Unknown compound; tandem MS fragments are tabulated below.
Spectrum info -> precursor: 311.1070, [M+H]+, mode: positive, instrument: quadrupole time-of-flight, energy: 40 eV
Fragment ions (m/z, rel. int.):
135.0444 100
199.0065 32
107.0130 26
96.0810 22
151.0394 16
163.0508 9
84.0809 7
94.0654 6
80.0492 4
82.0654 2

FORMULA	C14H18N2O4S
SMILES	O=S(=O)(c1ccc2c(c1)OCCO2)N1CC2CNCCC21
